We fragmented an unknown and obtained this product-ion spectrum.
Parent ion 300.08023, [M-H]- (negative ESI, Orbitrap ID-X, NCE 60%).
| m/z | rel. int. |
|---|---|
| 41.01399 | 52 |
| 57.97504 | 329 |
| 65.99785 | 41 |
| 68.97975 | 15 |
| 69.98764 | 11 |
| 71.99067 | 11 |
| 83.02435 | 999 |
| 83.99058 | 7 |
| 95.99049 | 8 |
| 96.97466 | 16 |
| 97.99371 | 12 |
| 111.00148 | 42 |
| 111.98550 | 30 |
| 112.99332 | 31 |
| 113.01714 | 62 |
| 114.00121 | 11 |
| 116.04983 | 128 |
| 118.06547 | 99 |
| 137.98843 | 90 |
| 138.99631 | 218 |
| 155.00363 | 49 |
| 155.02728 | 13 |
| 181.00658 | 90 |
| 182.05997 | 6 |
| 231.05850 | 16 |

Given [M-H]-, one obtains M = 300.08023 + 1.0073 = 301.0875 Da.
Within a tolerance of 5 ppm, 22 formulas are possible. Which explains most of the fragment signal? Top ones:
C10H15F4N3OS +1.0 ppm, 88%
C8H12FN9OS +1.8 ppm, 94%
C15H15N3O2S -3.3 ppm, 100%
C7H17ClFN7OS -4.2 ppm, 85%
C8H20N3O5PS +4.6 ppm, 74%
Top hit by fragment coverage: C15H15N3O2S [-3.3 ppm, RDBE 10]
Product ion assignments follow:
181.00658 C7H5N2O2S-, loss of C8H9N
138.99631 C5H3N2OS-, loss of C10H11NO
137.98843 C5H2N2OS-, loss of C10H12NO
118.06547 C8H8N-, loss of C7H6N2O2S
116.04983 C8H6N-, loss of C7H8N2O2S
Bond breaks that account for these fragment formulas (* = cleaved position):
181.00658 *C(=O)Cc1csc(NC(C)=O)n1
138.99631 *c1csc(NC(C)=O)n1
118.06547 *N1CCc2ccccc21
116.04983 *N1CCc2ccccc21
Identified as CC(=O)Nc1nc(CC(=O)N2CCc3ccccc32)cs1 (molecular formula C15H15N3O2S).
